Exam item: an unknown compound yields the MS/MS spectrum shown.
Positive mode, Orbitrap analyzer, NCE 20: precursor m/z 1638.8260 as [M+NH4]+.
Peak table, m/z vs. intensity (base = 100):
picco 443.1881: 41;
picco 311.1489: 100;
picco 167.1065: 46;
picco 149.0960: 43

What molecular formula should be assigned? C78H124O35. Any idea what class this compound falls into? Terpene glycosides. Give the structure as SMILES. C=CC(C)(O)CCC=C(C)C(=O)OC1C(O)C(CO)OC(OC(=O)C23CCC(C)(C)CC2C2=CCC4C5(C)CCC(OC6OC(COC7OCC(O)C(O)C7OC7OCC(O)C(O)C7O)C(O)C(O)C6O)C(C)(C)C5CCC4(C)C2(C)CC3)C1OC1OC(C)C(OC2OCC(O)C(OC3OCC(O)C(O)C3O)C2O)C(O)C1O. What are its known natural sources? Gleditsia sinensis.
